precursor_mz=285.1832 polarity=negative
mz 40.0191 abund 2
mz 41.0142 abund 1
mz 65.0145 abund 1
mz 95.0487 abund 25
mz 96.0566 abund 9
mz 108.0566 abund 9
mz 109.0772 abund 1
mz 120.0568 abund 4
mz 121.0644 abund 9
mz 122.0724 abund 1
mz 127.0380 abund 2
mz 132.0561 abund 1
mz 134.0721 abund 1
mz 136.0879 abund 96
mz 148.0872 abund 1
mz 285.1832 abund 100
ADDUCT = [M-H]-
NEUTRAL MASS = 286.1906
FORMULA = C15H22N6
FRAGMENTS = 136.0879 C7H10N3-; 121.0644 C6H7N3-; 108.0566 C5H6N3-; 96.0566 C4H6N3-; 95.0487 C4H5N3-
GROUPS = piperidine, pyrimidine
SMILES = Cc1nc(C2CCCN(c3cc(C(C)C)ncn3)C2)n[nH]1
INSTRUMENT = Orbitrap ID-X, MSn scans merged into one pseudo-MS2
COLLISION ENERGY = merged NCE 20/40/60
